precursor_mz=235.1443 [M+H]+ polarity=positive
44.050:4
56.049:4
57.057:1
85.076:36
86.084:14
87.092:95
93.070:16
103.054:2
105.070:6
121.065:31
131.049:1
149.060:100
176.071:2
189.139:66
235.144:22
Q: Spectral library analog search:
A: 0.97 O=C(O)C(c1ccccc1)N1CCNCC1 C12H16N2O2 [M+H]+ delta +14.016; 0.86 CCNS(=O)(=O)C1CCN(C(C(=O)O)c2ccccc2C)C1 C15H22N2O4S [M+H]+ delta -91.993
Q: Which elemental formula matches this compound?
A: C13H18N2O2
Q: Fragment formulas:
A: 189.139 C12H17N2+, 149.060 C9H9O2+, 121.065 C8H9O+, 105.070 C8H9+, 93.070 C7H9+, 87.092 C4H11N2+, 86.084 C4H10N2+, 85.076 C4H9N2+
Q: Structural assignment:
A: Cc1cccc(C(C(=O)O)N2CCNCC2)c1
Q: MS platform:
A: Orbitrap ID-X
Q: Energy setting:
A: NCE 30%
